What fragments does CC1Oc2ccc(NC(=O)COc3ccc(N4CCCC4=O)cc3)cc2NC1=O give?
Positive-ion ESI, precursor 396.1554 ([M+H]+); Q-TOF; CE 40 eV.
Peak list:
# above 30% of base peak
162.092,176.071,177.077,178.078,190.087
# 5-30%
122.061,160.076,163.090,191.084,218.082,219.077,220.085
